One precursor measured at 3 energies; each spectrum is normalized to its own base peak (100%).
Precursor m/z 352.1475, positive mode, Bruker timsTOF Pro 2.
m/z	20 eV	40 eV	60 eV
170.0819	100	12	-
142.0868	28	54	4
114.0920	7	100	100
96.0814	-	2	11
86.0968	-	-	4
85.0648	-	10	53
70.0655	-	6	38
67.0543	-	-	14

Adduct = [M+H]+
Formula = C14H20F3N3O4
Name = 3-hydroxy-1-{2-oxo-2-[3-oxo-4-(2,2,2-trifluoroethyl)piperazin-1-yl]ethyl}azepan-2-one
Smiles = O=C(CN1CCCCC(O)C1=O)N1CCN(CC(F)(F)F)C(=O)C1
